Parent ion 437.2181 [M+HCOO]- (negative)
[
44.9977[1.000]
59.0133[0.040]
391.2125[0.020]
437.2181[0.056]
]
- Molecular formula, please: C22H32O6
- PRECURSOR_FORMULA: C23H33O8-
- Class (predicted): Lipids and lipid-like molecules / Prenol lipids
- Pathway/superclass/class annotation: Terpenoids; Diterpenoids
- Structure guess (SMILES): CC(=O)OCC12CCC(C)C(C)(CCC3=CC(=O)OC3)C1CC(O)C=C2CO
- Molecule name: Blinin
- In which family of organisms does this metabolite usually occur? Asteraceae
- Instrument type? Orbitrap ID-X
- CE: stepped or merged NCE 15/20/30/60
